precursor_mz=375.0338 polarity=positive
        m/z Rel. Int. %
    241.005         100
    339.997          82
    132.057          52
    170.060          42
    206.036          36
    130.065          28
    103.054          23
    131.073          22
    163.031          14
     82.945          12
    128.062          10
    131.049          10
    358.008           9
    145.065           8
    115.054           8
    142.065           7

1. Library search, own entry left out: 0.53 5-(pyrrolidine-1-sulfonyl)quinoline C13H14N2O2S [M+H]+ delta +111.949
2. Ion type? [M+NH4]+
3. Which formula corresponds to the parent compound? C12H14Cl2FNO4S
4. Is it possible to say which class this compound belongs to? Benzenesulfonyl compounds
5. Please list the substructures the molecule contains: amide, sulfone, alcohol, benzene ring
6. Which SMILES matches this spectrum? C(CF)(NC(=O)C(Cl)Cl)C(O)c1ccc(S(C)(=O)=O)cc1
7. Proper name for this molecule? Florfenicol
8. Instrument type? Orbitrap ID-X, MSn scans merged into one pseudo-MS2
9. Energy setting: stepped or merged NCE 15/20/40/60
